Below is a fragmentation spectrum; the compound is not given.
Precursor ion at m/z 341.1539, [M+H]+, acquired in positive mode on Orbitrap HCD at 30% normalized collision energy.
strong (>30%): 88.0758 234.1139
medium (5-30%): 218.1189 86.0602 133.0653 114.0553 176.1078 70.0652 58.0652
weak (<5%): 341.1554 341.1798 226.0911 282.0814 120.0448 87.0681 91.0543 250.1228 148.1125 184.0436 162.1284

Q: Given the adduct [M+H]+, what is the neutral mass? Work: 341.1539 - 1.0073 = 340.1466 Da.
Formula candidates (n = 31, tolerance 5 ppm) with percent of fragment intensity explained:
C9H24N8O2S2 +0.8 ppm, 87%
C11H19F3N6O3 -1.3 ppm, 86%
C14H18F2N6O2 +2.0 ppm, 83%
C16H24N2O4S +2.8 ppm, 99%
C12H23F2N4O3P -2.8 ppm, 86%
The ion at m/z 176.1078 discriminates the candidates: C16H24N2O4S gives C11H14NO+, while C9H24N8O2S2 offers no subformula.
Formula C16H24N2O4S matches the most product ion signal (+2.8 ppm, 6 rings plus double bonds).
Here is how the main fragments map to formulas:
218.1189 C13H16NO2+, loss of C3H9NO2S
176.1078 C11H14NO+, loss of C5H11NO3S
133.0653 C9H9O+, loss of C7H16N2O3S
114.0553 C5H8NO2+, loss of C11H17NO2S
88.0758 C4H10NO+, loss of C12H15NO3S
86.0602 C4H8NO+, loss of C12H17NO3S
70.0652 C4H8N+, loss of C12H17NO4S
Parts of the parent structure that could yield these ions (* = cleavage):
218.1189 *c1ccc(CCC(=O)N2CCOCC2)cc1
133.0653 *C(=O)CCc1ccc(*)cc1
114.0553 *C(=O)N1CCOCC1
88.0758 *N1CCOCC1
Formula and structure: C16H24N2O4S; CCCNS(=O)(=O)c1ccc(CCC(=O)N2CCOCC2)cc1
